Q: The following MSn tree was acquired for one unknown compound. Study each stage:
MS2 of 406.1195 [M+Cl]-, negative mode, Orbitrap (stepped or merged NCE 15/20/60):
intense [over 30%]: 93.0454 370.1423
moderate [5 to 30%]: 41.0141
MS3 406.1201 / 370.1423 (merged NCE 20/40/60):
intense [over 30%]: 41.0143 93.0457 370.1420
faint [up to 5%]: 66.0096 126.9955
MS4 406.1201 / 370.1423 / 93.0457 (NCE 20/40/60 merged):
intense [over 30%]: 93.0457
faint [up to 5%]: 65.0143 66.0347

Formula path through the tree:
C19H22Cl2N5O-, minus ClH gives C19H21ClN5O-, minus C14H16ClN3O gives C5H5N2-
Empirical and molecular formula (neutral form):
C19H22ClN5O
Deduced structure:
N(C(=NCCCCCCOc1ccc(Cl)cc1)NC#N)c1ccncc1
